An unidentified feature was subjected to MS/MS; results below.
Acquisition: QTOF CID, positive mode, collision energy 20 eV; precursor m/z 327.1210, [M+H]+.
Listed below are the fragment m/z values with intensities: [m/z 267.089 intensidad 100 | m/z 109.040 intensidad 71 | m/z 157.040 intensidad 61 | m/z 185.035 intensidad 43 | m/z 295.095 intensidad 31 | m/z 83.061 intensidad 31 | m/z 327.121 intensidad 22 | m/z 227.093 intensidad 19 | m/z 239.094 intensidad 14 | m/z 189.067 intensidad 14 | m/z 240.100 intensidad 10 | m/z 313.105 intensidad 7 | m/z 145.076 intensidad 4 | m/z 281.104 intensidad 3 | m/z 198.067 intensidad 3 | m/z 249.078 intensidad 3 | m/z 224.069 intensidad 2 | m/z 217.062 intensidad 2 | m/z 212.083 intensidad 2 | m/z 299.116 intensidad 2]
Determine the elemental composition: C15H14N6O3. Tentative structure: COC(=O)c1cn(-c2cccc(NC(=O)c3ccnn3C)c2)nn1.
